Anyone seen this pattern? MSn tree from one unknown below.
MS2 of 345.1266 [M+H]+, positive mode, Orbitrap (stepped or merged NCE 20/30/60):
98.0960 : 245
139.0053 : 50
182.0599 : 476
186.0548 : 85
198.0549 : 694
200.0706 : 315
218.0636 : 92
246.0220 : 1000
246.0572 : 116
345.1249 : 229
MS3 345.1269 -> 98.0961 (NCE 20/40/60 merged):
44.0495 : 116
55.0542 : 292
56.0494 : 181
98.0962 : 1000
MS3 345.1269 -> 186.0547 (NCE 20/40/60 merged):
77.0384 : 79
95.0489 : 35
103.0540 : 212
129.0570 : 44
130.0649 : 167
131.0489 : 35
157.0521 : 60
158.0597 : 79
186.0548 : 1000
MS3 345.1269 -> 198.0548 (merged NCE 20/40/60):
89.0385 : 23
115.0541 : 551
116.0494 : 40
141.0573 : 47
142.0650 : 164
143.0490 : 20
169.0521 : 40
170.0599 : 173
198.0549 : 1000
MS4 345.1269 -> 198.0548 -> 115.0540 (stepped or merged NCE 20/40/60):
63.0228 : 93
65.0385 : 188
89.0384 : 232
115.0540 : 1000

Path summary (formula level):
C18H21N2O3S+ -(C12H9NO3S)-> C6H12N+
Predicted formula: C18H20N2O3S
Propose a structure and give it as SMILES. CN1C(=O)c2cccc3c(S(=O)(=O)N4CCCCCC4)ccc1c23
